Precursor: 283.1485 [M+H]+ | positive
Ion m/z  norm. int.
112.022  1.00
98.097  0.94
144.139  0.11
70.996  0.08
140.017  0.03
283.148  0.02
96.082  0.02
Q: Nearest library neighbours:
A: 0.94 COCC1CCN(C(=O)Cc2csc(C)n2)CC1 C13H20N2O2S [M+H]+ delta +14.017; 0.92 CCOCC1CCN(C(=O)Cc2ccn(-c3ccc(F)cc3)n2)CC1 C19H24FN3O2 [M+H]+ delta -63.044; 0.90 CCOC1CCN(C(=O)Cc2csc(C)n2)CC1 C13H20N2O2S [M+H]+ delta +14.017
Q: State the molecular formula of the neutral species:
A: C14H22N2O2S
Q: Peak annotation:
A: 144.139 C8H18NO+, 112.022 C5H6NS+, 98.097 C6H12N+
Q: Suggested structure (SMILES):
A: CCOCC1CCN(C(=O)Cc2csc(C)n2)CC1
Q: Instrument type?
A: Bruker timsTOF Pro 2
Q: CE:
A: 40 eV
Q: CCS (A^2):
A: 169.5
